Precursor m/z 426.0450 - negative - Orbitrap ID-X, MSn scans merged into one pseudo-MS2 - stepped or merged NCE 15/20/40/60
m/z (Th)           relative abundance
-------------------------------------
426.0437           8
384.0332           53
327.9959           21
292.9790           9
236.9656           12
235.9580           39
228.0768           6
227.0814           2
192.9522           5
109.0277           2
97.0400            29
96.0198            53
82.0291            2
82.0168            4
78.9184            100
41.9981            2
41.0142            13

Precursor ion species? [M-H]-. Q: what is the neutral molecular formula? C20H18BrN3O3. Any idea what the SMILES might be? Cc1cc(NC(=O)C(Cc2ccccc2)NC(=O)c2cccc(Br)c2)no1.
